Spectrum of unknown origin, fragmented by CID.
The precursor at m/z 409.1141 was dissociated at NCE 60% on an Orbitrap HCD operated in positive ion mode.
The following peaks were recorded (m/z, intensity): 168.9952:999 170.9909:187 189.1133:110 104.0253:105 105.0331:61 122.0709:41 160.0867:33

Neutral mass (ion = [M+H]+): 409.1141 - 1.0073 = 408.1068 Da.
102 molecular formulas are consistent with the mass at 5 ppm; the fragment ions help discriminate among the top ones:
C18H18F2N4O3S +0.1 ppm, 100%
C12H20N6O8S +1.2 ppm, 100%
C11H18F2N10OS2 -1.5 ppm, 100%
C22H21N2O2PS +1.7 ppm, 88%
The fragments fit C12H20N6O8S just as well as C18H18F2N4O3S, but the true formula is C18H18F2N4O3S (+0.1 ppm, RDBE 11).
Annotated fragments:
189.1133 C10H13N4+, loss of C8H6F2O3S
170.9909 C7H4FO2S+, loss of C11H15FN4O
168.9952 C7H5O3S+, loss of C11H14F2N4
160.0867 C9H10N3+, loss of C9H9F2NO3S
122.0709 C6H8N3+, loss of C12H11F2NO3S
105.0331 C7H5O+, loss of C11H14F2N4O2S; benzoyl
The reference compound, O=C(c1ccccc1S(=O)(=O)C(F)F)N1CC2CN(c3cnccn3)CC2C1, has the formula C18H18F2N4O3S.
